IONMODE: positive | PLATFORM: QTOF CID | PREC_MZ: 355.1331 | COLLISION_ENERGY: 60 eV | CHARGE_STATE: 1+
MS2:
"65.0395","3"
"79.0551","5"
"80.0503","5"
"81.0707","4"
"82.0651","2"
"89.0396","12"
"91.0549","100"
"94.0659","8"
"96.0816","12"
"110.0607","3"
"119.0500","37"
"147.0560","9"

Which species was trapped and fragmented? [M+H]+. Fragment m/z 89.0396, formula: C7H5+. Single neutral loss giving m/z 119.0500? C8H16N2O4S. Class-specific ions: 91.0549 = benzyl/tropylium. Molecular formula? C16H22N2O5S. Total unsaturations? 7. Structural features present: amide; alcohol; sulfonamide; benzene ring; piperidine. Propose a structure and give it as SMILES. CNC(=O)CC1(O)CCCN(S(=O)(=O)c2ccc3c(c2)COC3)C1.
